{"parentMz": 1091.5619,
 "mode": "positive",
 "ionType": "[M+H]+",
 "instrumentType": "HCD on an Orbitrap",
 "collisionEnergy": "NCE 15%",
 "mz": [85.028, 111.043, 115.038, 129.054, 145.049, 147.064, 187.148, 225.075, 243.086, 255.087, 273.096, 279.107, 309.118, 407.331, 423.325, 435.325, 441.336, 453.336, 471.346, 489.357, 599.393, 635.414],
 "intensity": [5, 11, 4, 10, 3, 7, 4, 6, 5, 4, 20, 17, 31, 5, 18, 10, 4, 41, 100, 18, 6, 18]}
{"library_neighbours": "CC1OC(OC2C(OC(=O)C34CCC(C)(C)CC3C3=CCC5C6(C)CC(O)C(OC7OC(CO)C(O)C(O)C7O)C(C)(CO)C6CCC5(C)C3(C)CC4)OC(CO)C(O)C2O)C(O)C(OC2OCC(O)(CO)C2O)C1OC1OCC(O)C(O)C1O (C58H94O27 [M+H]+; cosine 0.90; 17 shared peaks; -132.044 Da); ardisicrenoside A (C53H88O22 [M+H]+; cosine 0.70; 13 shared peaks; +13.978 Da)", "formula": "C53H86O23", "np_class": "Terpenoids > Triterpenoids > Oleanane triterpenoids", "groups": "ester, alcohol, glycoside", "name": "Polygalasaponin F", "smiles": "CC1OC(OC2C(OC(=O)C34CCC(C)(C)CC3C3=CCC5C6(C)CC(O)C(OC7OC(CO)C(O)C(O)C7O)C(C)(CO)C6CCC5(C)C3(C)CC4)OC(CO)C(O)C2O)C(O)C(O)C1OC1OCC(O)C(O)C1O", "main_genus": "Polygala"}
